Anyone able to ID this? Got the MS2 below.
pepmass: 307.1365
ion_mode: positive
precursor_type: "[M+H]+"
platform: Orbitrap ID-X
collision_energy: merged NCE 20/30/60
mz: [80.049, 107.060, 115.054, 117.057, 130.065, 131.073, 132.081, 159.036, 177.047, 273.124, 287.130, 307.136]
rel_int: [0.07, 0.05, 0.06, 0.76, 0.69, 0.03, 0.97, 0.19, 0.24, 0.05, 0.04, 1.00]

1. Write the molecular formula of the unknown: C15H16F2N4O
2. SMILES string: Cn1nc(C(=O)NC(c2cccnc2)C2CC2)cc1C(F)F
